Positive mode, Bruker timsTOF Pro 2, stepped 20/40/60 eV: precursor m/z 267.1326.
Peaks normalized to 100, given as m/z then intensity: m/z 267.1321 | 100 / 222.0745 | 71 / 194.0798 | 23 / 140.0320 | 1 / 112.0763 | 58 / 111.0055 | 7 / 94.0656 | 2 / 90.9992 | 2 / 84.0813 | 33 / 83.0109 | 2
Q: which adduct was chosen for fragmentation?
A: [M+H]+
Q: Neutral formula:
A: C11H17F3N2O2
Q: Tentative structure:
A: CN(C)C(=O)C1CCCN(C(=O)CC(F)(F)F)C1
